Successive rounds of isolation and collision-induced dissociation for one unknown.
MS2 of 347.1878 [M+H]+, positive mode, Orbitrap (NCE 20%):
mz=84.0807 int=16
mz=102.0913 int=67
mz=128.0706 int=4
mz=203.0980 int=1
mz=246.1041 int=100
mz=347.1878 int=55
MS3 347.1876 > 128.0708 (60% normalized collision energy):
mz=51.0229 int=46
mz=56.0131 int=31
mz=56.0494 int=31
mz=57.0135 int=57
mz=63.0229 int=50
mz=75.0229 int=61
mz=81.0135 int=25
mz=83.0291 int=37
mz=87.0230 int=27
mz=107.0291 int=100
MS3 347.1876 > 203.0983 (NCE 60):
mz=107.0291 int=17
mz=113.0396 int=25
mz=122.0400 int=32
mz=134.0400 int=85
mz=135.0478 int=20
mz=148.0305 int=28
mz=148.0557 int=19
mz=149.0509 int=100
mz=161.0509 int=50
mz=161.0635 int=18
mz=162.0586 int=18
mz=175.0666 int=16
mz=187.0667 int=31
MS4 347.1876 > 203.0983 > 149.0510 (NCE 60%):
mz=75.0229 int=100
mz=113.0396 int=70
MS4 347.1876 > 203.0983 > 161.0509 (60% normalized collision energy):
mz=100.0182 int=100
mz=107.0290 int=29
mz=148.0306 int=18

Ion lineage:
C18H24FN4O2+ -(C12H14FN3)-> C6H10NO2+
C18H24FN4O2+ -(C6H12N2O2)-> C12H12FN2+ -(C4H6)-> C8H6FN2+
C18H24FN4O2+ -(C6H12N2O2)-> C12H12FN2+ -(C3H6)-> C9H6FN2+
Formula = C18H23FN4O2
Smiles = CCCc1c(NC(=O)N2CCC(O)CC2)cnn1-c1cccc(F)c1
